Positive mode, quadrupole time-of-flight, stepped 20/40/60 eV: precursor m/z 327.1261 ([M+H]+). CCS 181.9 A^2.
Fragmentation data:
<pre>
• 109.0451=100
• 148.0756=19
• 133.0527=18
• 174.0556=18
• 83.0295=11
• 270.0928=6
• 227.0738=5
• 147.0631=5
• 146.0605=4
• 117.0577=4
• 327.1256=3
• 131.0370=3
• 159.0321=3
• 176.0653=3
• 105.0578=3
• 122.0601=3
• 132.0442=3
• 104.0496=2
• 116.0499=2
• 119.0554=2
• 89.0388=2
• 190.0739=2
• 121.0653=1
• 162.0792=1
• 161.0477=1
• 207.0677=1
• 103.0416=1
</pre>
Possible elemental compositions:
C14H24F2O2S2 (+0.8 ppm), C17H15FN4O2 (+2.8 ppm), C8H18F4N4O5 (-7.7 ppm), C22H15FN2 (-9.5 ppm); 54 CHNOPSFCl formulas within 10 ppm
Identify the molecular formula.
C17H15FN4O2
Main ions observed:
109.0451 C7H6F+
How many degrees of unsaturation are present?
12
What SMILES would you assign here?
COc1ccc(-n2cc(C(=O)NCc3ccccc3F)nn2)cc1
